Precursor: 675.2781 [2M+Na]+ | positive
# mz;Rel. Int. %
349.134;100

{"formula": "C16H20F2N2O3", "precursor_ion": "C32H40F4N4NaO6+", "instrument": "Bruker timsTOF Pro 2", "collision_energy": "40 eV", "ccs": "255.2"}
